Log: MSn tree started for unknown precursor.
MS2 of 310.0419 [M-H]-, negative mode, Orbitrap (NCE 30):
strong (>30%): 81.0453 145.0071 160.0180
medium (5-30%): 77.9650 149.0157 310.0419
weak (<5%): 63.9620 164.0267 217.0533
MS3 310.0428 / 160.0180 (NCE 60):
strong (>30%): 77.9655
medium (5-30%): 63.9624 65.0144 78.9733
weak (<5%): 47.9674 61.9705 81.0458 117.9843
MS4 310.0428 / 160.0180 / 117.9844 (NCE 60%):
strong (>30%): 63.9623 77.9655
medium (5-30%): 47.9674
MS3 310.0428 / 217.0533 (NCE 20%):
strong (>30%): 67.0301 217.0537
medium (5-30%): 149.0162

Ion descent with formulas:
C13H13ClN3O2S-, minus C9H7Cl gives C4H6N3O2S-, minus C2H4N gives C2H2N2O2S-
Question: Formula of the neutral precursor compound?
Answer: C13H14ClN3O2S
Question: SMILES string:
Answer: Cn1cc(S(=O)(=O)NC2CCc3c(Cl)cccc32)cn1
